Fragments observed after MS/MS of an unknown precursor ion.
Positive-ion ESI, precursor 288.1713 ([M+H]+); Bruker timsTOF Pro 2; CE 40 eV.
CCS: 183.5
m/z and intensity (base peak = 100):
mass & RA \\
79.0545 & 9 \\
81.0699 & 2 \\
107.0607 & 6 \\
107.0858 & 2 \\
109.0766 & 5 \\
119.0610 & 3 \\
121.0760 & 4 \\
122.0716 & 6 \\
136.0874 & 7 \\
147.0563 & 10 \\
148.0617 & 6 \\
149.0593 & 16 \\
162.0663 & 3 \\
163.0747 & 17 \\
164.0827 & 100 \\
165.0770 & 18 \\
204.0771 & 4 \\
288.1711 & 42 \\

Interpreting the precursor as [M+H]+ gives M = 288.1713 - 1.0073, i.e. 287.1640 Da.
At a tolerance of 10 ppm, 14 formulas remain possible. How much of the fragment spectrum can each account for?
C9H21N9S -0.1 ppm, 88%
C16H21N3O2 +2.3 ppm, 97%
C9H18FN9O +7.6 ppm, 91%
Scoring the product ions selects C16H21N3O2 (mass error +2.3 ppm, RDBE 8).
Subformula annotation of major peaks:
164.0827 C8H10N3O+, loss of C8H12O
148.0617 C8H8N2O+, loss of C8H14NO
147.0563 C8H7N2O+, loss of C8H15NO
136.0874 C7H10N3+, loss of C9H12O2
122.0716 C6H8N3+, loss of C10H14O2
107.0607 C6H7N2+, loss of C10H15NO2
79.0545 C6H7+, loss of C10H15N3O2
Candidate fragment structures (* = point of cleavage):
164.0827 *Nc1ccc2[nH]c(=O)n(C)c2c1
148.0617 *c1ccc2[nH]c(=O)n(C)c2c1
147.0563 *c1ccc2[nH]c(=O)n(C)c2c1
What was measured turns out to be Cn1c(=O)[nH]c2ccc(NC(=O)CCC3CCCC3)cc21, i.e. C16H21N3O2.
